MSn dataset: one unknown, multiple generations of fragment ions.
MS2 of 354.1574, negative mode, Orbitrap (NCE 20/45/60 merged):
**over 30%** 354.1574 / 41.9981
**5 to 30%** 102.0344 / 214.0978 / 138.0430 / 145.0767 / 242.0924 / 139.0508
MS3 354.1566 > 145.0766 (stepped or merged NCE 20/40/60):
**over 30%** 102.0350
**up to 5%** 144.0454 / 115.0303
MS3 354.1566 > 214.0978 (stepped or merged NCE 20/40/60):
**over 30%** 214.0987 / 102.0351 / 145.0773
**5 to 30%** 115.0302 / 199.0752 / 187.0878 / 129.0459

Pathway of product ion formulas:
C18H20N5O3- -(C9H11N3O3)-> C9H9N2-
C18H20N5O3- -(C6H8N2O2)-> C12H12N3O-
Ion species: [M-H]-. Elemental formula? C18H21N5O3. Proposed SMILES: CN1C(=O)NC2(CCN(C(=O)c3cc(C#N)cc(N(C)C)c3)CC2)C1=O.
